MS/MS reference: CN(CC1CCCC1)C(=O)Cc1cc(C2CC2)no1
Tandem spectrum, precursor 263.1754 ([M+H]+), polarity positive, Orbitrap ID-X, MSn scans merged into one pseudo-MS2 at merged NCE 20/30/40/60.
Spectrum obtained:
strong (>30%): 55.0541 70.0648 83.0852 108.0440 138.1274 263.1755
medium (5-30%): 41.0385 114.0548
